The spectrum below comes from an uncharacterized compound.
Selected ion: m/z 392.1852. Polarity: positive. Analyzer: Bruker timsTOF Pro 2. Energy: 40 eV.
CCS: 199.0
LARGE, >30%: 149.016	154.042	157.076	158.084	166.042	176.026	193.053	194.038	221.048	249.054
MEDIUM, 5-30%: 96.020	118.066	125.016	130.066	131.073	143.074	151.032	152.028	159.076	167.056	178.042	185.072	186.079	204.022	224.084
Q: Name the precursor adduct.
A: [M+H]+
Q: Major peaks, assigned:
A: 194.038 C10H9ClNO+, 193.053 C10H10ClN2+, 176.026 C10H7ClN+
Q: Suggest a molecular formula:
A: C19H26ClN5O2
Q: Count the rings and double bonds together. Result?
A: 9
Q: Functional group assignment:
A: amide; tertiary amine; benzene ring; morpholine; aryl chloride
Q: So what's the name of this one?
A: 1-tert-butyl-N-[2-(2-chlorophenyl)-2-(morpholin-4-yl)ethyl]-1H-1,2,3-triazole-4-carboxamide
Q: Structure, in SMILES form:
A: CC(C)(C)n1cc(C(=O)NCC(c2ccccc2Cl)N2CCOCC2)nn1
